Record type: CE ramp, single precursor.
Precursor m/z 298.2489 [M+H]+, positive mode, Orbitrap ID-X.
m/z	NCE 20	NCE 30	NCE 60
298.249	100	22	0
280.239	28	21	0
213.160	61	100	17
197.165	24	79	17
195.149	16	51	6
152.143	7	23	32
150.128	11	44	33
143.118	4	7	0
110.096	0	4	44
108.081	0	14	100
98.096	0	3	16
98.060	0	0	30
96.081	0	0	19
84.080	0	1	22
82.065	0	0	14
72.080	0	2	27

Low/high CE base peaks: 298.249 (C16H32N3O2+) / 108.081 (C7H10N+).
Fragments	280.239 C16H30N3O+, 213.160 C11H21N2O2+, 197.165 C11H21N2O+, 195.149 C11H19N2O+, 152.143 C10H18N+, 150.128 C10H16N+, 110.096 C7H12N+, 108.081 C7H10N+
Formula	C16H31N3O2
Smiles	CC(C)NC(=O)CN1CCC(O)(CN2CCCCC2)CC1
